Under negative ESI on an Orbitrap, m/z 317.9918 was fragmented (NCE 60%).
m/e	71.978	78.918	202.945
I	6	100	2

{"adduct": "[M-H]-", "formula": "C10H14BrN3O2S", "fragments": "71.978 CN2S-", "smiles": "CC(C)CNC(=S)NNC(=O)c1ccc(Br)o1"}
